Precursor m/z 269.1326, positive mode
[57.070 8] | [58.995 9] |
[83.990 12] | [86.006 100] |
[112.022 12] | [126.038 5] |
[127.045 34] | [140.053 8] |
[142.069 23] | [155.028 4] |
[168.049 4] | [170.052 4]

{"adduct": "[M+H]+", "neutral_mass": "268.1245", "formula": "C13H20N2O2S", "precursor_ion": "C13H21N2O2S+", "fragments": "168.049 C8H10NOS+, 142.069 C7H12NS+, 140.053 C7H10NS+, 127.045 C6H9NS+, 126.038 C6H8NS+, 86.006 C3H4NS+, 83.990 C3H2NS+, 57.070 C4H9+", "diagnostic_ions": "57.070 = butyl cation", "groups": "amide, thiazole", "smiles": "CC(C)(C)c1ncc(C(=O)NCC2CCCO2)s1", "instrument": "Orbitrap ID-X", "collision_energy": "NCE 60"}
